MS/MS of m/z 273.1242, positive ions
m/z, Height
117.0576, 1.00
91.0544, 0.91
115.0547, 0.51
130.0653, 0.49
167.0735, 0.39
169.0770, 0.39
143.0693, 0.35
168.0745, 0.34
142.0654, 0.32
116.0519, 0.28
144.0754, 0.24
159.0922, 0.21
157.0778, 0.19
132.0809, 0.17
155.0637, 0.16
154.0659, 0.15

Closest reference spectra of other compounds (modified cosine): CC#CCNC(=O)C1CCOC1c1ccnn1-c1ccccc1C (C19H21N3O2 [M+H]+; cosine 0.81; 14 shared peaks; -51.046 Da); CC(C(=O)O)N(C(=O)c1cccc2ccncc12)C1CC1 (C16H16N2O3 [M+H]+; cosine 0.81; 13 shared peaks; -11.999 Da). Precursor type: [M+H]+. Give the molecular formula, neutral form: C15H16N2O3. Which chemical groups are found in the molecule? carboxylic acid; benzene ring; pyrazole. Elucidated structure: Cc1ccccc1-n1nccc1C1OCCC1C(=O)O. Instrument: Bruker timsTOF Pro 2. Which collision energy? 60 eV. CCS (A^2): 157.4.
